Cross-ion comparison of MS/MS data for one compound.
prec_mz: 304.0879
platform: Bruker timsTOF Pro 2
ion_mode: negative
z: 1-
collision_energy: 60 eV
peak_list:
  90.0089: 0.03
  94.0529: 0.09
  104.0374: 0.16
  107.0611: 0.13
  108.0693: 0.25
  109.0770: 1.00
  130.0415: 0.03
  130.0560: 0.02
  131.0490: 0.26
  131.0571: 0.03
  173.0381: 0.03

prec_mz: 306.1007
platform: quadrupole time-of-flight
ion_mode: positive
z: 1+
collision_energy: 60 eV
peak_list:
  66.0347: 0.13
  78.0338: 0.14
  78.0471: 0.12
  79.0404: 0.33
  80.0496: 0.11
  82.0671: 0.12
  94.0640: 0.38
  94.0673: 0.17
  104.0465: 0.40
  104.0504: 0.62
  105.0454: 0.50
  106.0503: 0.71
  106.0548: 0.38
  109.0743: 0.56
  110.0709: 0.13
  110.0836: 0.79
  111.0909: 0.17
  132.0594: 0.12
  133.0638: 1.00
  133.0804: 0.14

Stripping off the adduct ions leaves 305.0952 from 304.0879 as [M-H]-; 305.0934 from 306.1007 as [M+H]+.
1. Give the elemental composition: C13H15N5O2S
2. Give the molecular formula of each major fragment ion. from the [M+H]+ precursor, 111.0909 C6H11N2+; 110.0836 C6H10N2+; 109.0743 C6H9N2+; 94.0640 C6H8N+; 79.0404 C5H5N+
3. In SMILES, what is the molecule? Cc1nn(C)c(C)c1S(=O)(=O)Nc1cccc2[nH]ncc12
4. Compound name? N-(1H-indazol-4-yl)-1,3,5-trimethyl-1H-pyrazole-4-sulfonamide
